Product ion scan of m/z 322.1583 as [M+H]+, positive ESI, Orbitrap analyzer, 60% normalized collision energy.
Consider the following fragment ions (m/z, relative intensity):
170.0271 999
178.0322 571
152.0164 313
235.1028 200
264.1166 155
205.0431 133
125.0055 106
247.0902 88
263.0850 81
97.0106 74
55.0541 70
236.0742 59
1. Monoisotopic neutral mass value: 321.1511
2. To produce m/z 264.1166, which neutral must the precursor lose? C3H6O
3. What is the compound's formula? C16H23N3O2S
4. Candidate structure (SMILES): CCCCCc1nc2sc3c(c2c(=O)n1N)CC(C)(C)OC3
5. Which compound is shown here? 3-amino-6,6-dimethyl-2-pentyl-3,5,6,8-tetrahydro-4H-pyrano[4',3':4,5]thieno[2,3-d]pyrimidin-4-one
